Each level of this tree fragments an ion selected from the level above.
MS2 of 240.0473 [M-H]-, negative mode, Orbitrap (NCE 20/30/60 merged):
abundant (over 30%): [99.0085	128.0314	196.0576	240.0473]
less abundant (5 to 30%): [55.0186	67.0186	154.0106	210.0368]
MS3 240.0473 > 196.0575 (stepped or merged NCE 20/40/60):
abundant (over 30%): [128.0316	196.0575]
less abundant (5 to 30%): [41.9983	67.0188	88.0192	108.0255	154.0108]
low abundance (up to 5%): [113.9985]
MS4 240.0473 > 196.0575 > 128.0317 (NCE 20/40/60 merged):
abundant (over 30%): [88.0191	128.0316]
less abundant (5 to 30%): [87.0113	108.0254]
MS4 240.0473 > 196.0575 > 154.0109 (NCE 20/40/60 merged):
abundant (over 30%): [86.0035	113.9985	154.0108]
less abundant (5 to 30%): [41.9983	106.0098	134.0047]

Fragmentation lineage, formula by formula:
C11H8F2NO3- -(CO2)-> C10H8F2NO- -(C4H4O)-> C6H4F2N-
C11H8F2NO3- -(CO2)-> C10H8F2NO- -(C3H6)-> C7H2F2NO-
Formula	C11H9F2NO3
Smiles	c1(F)cc(F)cc(N2CC(C(=O)O)CC2=O)c1
